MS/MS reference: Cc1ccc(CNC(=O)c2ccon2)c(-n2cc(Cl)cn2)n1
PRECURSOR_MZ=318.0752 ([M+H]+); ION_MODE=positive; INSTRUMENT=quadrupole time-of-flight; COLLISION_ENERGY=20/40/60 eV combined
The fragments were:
<peak_mz>206.0486 170.0717 171.0786 143.0608 179.0376 116.0498 132.0683 145.0758 318.0757 142.0544 89.0388 131.0606 205.0405 118.0548 156.0558 129.0451</peak_mz>
<RelativeIntensity>100 39 21 18 16 13 8 6 6 4 4 3 3 3 3 2</RelativeIntensity>
<assignment>"C10H9ClN3+" "C10H8N3+" "" "C9H7N2+" "" "" "C8H8N2+" "" "C14H13ClN5O2+" "" "C7H5+" "C8H7N2+" "" "" "C9H6N3+" "C8H5N2+"</assignment>
